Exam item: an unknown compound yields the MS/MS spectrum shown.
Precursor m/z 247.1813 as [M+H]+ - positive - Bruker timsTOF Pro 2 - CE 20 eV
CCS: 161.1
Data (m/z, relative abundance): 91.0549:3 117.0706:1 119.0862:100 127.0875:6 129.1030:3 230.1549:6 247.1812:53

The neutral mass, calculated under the [M+H]+ assumption, is 247.1813 - 1.0073 = 246.1740 Da.
For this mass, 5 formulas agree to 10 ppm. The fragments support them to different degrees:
C12H23FN2O2 -1.4 ppm, 12%
C15H22N2O +3.3 ppm, 100%
C13H27O2P -3.4 ppm, 0%
C14H27ClO -4.1 ppm, 0%
C8H19FN8 +9.6 ppm, 90%
The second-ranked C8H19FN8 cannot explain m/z 127.0875, whereas C15H22N2O assigns it as C6H11N2O+.
Looks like C15H22N2O is the answer: fragments fit, +3.3 ppm, RDBE 6.
Explained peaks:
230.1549 C15H20NO+, loss of ammonia (H3N)
127.0875 C6H11N2O+, loss of C9H12
119.0862 C9H11+, loss of C6H12N2O
91.0549 C7H7+, loss of C8H16N2O; benzyl/tropylium
Here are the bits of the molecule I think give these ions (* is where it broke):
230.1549 *C(=O)C1CN(Cc2ccc(CC)cc2)CC1C
127.0875 *N1CC(C)C(C(N)=O)C1
119.0862 *Cc1ccc(CC)cc1
Taken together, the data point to (3S,4S)-1-[(4-ethylphenyl)methyl]-4-methylpyrrolidine-3-carboxamide (C15H22N2O; CCc1ccc(CN2CC(C)C(C(N)=O)C2)cc1).
